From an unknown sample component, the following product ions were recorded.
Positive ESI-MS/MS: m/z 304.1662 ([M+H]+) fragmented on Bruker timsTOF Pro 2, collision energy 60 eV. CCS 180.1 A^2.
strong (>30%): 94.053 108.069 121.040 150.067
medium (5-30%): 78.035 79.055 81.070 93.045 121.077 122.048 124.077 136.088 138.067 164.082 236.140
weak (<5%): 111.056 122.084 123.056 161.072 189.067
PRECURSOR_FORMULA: C16H22N3O3+
What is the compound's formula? C16H21N3O3
Determine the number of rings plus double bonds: 8
Candidate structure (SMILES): CC1(C)C(O)CCN1C(=O)c1ccnc(NC(=O)C2CC2)c1
